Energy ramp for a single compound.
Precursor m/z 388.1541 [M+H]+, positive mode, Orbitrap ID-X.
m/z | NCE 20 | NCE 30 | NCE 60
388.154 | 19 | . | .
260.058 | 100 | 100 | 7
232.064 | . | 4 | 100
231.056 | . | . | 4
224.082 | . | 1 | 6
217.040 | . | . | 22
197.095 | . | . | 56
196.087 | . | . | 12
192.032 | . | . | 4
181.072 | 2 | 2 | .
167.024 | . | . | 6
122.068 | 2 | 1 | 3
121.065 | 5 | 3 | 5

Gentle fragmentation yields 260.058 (C13H11ClN3O+) as the main ion, while stronger fragmentation makes 232.064 (C12H11ClN3+) the main ion.
1. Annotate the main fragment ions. 260.058 C13H11ClN3O+; 232.064 C12H11ClN3+; 197.095 C12H11N3+; 196.087 C12H10N3+
2. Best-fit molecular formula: C19H22ClN5O2
3. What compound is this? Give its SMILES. Cc1cc(C)nc(Nc2ccc(Cl)c(C(=O)N(C)C3CCN(C)C3=O)c2)n1
